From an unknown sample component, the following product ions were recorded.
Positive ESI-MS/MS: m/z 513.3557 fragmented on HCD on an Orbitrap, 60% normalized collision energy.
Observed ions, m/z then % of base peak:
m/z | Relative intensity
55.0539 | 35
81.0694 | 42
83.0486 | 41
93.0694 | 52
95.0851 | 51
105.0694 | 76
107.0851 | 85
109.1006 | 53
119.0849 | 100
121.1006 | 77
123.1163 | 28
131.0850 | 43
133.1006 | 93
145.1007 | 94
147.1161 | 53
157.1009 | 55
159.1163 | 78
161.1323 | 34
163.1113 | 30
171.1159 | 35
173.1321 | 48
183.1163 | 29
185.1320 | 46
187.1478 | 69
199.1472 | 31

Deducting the [M+H-H2O]+ adduct from the precursor gives 513.3557 + 17.0033 = 530.3590 Da.
Mass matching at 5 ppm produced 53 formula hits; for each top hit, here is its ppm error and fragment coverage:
C33H51FO2S -0.7 ppm, 100%
C30H49F3O4 +1.3 ppm, 98%
C28H46N6O4 +1.8 ppm, 100%
C32H50O6 -3.3 ppm, 100%
C33H48F2O3 +3.5 ppm, 100%
Candidate C32H50O6 preferred (-3.3 ppm, RDBE 8); candidates such as C28H46N6O4 achieve the same coverage only with more heteroatom kinds.
Interpretation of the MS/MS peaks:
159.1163 C12H15+, loss of C20H34O5
145.1007 C11H13+, loss of C21H36O5
133.1006 C10H13+, loss of C22H36O5
121.1006 C9H13+, loss of C23H36O5
119.0849 C9H11+, loss of C23H38O5
107.0851 C8H11+, loss of C24H38O5
105.0694 C8H9+, loss of C24H40O5
Identified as Alisol F 24-acetate (C32H50O6); SMILES: CC(=O)OC(C1CC(C)C2=C3CC(O)C4C5(C)CCC(=O)C(C)(C)C5CCC4(C)C3(C)CC2O1)C(C)(C)O
NP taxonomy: Terpenoids; Triterpenoids
